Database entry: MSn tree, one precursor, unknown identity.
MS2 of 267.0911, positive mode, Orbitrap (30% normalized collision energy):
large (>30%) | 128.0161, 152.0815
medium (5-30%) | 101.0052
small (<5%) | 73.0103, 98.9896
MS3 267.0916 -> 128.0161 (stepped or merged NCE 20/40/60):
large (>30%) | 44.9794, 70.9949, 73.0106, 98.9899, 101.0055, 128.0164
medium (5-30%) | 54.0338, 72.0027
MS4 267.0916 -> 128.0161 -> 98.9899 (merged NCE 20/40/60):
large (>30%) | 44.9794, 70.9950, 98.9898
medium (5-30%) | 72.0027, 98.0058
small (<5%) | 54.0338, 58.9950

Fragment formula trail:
C11H15N4O2S+ -(C6H9N3O)-> C5H6NOS+ -(CH3N)-> C4H3OS+
Fragmented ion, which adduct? [M+H]+
Molecular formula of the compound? C11H14N4O2S
Canonical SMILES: COc1nscc1CN(C)c1nccc(CO)n1
